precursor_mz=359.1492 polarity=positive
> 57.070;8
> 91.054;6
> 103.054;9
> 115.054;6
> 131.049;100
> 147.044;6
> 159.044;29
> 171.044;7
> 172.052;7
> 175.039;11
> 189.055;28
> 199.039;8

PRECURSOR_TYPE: [M+H]+. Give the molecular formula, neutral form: C20H22O6. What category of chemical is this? Phenylpropanoids and polyketides > Coumarins and derivatives. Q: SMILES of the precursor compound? C=C1COC(c2c(OC)ccc3ccc(=O)oc23)C1OC(=O)CC(C)C. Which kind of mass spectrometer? Orbitrap ID-X. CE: 60% (normalized).
